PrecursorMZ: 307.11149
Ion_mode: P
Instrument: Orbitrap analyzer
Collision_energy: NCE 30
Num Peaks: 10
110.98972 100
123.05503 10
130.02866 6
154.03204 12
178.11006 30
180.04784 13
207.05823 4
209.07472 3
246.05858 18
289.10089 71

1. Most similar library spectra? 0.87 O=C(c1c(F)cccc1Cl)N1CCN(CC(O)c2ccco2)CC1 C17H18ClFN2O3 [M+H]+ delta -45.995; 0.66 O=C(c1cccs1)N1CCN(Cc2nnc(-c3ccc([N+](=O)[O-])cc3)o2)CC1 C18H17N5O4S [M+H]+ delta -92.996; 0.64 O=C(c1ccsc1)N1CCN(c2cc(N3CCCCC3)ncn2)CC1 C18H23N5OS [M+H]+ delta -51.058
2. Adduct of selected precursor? [M+H]+
3. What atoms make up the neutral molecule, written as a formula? C15H18N2O3S
4. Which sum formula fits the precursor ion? C15H19N2O3S+
5. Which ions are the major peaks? 289.10089 C15H17N2O2S+; 246.05858 C13H12NO2S+; 207.05823 C10H11N2OS+; 180.04784 C9H10NOS+; 178.11006 C10H14N2O+; 154.03204 C7H8NOS+; 123.05503 C6H7N2O+; 110.98972 C5H3OS+
6. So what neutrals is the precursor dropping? H2O (water) to 289.10089
7. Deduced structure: O=C(c1cccs1)N1CCN(CC(O)c2ccco2)CC1
